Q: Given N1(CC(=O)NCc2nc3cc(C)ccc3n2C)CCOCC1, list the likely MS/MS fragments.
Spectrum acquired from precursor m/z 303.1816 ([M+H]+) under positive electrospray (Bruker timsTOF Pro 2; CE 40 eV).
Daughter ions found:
mass,Height
70.066,0.04
100.076,1.00
147.092,0.07
159.092,0.48
174.103,0.48
216.114,0.06
